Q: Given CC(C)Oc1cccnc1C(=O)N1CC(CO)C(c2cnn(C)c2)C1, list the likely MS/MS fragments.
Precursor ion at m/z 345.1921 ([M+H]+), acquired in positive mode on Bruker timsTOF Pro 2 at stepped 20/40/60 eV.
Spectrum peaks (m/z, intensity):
- HIGH, 30-100%: 94.0290 [C5H4NO+] 122.0240 [C6H4NO2+] 147.0922 [C9H11N2+] 151.0506 [C7H7N2O2+] 303.1457 [C15H19N4O3+] 345.1925 [C18H25N4O3+]
- MID, 5-30%: 121.0765 [C7H9N2+] 135.0921 [C8H11N2+] 153.1027 [C8H13N2O+] 164.1187 [C9H14N3+] 182.1294 [C9H16N3O+] 221.0926 [C11H13N2O3+]
CCS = 186.1
